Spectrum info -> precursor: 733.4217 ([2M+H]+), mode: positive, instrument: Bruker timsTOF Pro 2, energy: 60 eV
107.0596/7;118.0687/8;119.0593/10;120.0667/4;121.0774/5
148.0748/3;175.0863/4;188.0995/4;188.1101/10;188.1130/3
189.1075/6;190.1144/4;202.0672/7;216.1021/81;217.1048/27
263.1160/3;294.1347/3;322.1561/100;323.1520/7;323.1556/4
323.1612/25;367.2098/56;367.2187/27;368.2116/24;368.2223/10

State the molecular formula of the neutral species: C21H26N4O2
Major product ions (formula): 322.1561 C19H20N3O2+; 216.1021 C13H14NO2+; 119.0593 C7H7N2+
Does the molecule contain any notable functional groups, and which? amide, lactam, tertiary amine, benzene ring, pyridine
Give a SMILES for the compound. Cc1cc(CN(C)C)cc(NC(=O)C2CC(=O)N(C)C2c2cccnc2)c1
